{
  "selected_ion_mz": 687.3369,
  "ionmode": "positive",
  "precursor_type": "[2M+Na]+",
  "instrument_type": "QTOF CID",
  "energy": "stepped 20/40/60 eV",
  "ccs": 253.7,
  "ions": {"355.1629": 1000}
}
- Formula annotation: C18H24N2O4
- Note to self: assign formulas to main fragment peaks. 355.1629 C18H24N2NaO4+
